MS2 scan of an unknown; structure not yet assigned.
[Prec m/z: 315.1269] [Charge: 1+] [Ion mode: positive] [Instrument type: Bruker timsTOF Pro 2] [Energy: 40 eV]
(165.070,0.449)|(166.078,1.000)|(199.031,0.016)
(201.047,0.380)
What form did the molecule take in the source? [M+H]+. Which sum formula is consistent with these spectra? C18H19ClN2O. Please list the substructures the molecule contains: amide; secondary amine; benzene ring; pyrrolidine; aryl chloride. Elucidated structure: O=C(NC(c1ccccc1)c1cccc(Cl)c1)C1CCNC1.
